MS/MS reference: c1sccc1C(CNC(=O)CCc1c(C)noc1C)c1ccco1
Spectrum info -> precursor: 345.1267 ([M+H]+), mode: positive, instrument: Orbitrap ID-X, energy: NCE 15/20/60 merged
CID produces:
high (>30%) | 177.037 [C10H9OS+], 169.097 [C8H13N2O2+], 109.011 [C6H5S+]
mid (5-30%) | 345.127 [C18H21N2O3S+], 277.101 [C14H17N2O2S+], 115.054, 110.060 [C6H8NO+], 93.033 [C6H5O+], 68.049 [C4H6N+]
low (<5%) | 152.070 [C8H10NO2+], 149.042 [C9H9S+], 126.037 [C6H8NS+]
